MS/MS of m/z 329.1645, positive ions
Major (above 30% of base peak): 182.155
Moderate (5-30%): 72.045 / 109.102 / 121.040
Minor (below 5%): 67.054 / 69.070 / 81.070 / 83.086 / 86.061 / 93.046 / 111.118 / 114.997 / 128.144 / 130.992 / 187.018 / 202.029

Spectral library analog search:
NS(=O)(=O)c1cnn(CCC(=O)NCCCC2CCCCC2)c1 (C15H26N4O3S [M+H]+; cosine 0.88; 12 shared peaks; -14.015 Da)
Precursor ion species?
[M+H]+
What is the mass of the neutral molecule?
328.1569
Formula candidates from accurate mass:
C14H24N4O3S (+1.0 ppm), C15H17FN8 (+3.7 ppm), C13H27Cl2FN4 (-7.5 ppm); 41 CHNOPSFCl formulas within 10 ppm
Neutral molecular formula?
C14H24N4O3S
Functional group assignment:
amide; sulfonamide; pyrazole
Structure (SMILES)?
NS(=O)(=O)c1cnn(CCC(=O)NCCC2CCCCC2)c1
MS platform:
Bruker timsTOF Pro 2
Energy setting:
40 eV
Collision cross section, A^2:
191.0
